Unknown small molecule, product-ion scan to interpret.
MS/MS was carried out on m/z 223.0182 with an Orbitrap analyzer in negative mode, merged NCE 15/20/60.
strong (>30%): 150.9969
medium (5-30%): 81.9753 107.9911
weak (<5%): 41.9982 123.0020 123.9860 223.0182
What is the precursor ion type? [M-H]-. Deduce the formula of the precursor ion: C9H7N2O3S-. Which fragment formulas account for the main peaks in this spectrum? 150.9969 C6H3N2OS-. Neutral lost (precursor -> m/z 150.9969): C3H4O2. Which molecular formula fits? C9H8N2O3S. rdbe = 7. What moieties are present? carboxylic acid; thiophene; pyrimidine. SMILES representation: O=C(O)CCn1cnc2ccsc2c1=O.
